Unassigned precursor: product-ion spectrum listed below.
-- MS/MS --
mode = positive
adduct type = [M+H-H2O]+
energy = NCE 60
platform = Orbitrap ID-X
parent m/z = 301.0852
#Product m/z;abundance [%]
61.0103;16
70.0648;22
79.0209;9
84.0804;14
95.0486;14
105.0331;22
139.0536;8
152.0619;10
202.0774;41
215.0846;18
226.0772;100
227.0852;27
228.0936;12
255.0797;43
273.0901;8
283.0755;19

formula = C20H14O4
smiles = O=C(O)c1ccccc1C(=O)c1ccc(O)c(-c2ccccc2)c1
name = Fendizoic acid
